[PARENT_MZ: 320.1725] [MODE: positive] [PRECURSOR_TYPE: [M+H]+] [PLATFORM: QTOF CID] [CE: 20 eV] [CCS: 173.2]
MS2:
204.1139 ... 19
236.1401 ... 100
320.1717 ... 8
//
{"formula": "C15H21N5O3", "fragments": "236.1401 C12H18N3O2+; 204.1139 C11H14N3O+", "groups": "methoxy; tertiary amine; pyrrolidine; pyrimidine", "smiles": "CCc1cc(O)nc(CN2CC(OC)CC2c2nc(C)no2)n1"}
